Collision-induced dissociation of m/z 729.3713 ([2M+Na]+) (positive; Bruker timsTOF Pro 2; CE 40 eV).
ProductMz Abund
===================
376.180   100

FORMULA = C21H24FN3O
